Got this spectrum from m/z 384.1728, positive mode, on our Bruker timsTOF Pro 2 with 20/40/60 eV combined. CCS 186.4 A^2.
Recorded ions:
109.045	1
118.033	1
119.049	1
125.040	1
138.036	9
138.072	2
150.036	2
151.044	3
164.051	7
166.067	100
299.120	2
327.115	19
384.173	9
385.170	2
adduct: [M+H]+
neutral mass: 383.1645
precursor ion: C21H23FN3O3+
fragments: 327.115 C18H16FN2O3+, 166.067 C9H9FNO+, 138.036 C7H5FNO+
formula: C21H22FN3O3
rdbe: 12
groups: amide, aniline nitrogen, benzene ring, aryl fluoride
smiles: O=C(CN1CCOc2cccc(F)c21)NCc1cccc(C(=O)NC2CC2)c1
